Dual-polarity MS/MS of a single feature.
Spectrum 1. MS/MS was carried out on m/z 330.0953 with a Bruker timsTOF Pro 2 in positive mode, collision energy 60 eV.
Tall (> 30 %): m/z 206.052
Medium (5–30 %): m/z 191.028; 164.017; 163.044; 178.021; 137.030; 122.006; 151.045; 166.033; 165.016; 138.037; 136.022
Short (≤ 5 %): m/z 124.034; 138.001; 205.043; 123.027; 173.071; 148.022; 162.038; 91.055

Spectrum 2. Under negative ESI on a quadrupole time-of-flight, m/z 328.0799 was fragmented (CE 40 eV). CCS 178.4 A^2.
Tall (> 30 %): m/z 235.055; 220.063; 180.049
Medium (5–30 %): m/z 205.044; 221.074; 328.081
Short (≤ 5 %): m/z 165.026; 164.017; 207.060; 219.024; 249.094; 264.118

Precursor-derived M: 329.0880 from 330.0953 as [M+H]+, 329.0872 from 328.0799 as [M-H]-.
1. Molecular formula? C13H19N3O3S2
2. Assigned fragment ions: from the [M-H]- precursor, 221.074 C11H13N2OS-, 205.044 C10H9N2OS-
3. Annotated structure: S(=O)(=O)(Cc1nc2sc(C(C)(C)C)cc2c(=O)[nH]1)N(C)C
